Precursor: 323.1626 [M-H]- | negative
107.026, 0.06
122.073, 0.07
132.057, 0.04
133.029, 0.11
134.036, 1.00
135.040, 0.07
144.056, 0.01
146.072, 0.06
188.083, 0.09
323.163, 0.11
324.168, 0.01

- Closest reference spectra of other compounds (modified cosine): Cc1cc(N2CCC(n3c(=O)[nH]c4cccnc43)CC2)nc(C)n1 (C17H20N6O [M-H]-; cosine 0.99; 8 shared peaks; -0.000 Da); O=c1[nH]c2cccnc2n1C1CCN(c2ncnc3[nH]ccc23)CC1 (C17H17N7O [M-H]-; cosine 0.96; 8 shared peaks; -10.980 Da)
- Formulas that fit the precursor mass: C17H20N6O (+0.1 ppm), C21H24O3 (-8.2 ppm), C13H26ClFN4O2 (-9.1 ppm); 33 CHNOPSFCl formulas within 10 ppm
- Write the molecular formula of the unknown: C17H20N6O
- Give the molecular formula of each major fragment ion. 188.083 C10H10N3O-; 146.072 C8H8N3-; 134.036 C6H4N3O-; 132.057 C7H6N3-; 122.073 C6H8N3-
- SMILES: CCc1cc(N2CCC(n3c(=O)[nH]c4cccnc43)CC2)ncn1
- MS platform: Bruker timsTOF Pro 2
- Collision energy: 40 eV
- Collision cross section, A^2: 186.7
